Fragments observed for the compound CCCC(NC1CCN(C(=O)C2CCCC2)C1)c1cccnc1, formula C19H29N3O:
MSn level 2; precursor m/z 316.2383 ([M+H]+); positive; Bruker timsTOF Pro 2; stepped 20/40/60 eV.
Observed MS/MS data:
Product m/z = 70.0654; 87.0919; 92.0501; 118.0657; 119.0733; 134.0973; 183.1499; 316.2386
Intensity = 5; 16; 45; 32; 24; 100; 40; 21
CCS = 179.4
